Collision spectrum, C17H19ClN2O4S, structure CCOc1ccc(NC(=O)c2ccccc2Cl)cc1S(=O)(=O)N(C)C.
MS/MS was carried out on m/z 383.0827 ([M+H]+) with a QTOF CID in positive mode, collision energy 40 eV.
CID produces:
111.000 56 C6H4Cl+
134.061 71 C8H8NO+
138.995 999 C7H4ClO+
230.037 62 C13H9ClNO+
274.064 25 C15H13ClNO2+
CCS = 189.0
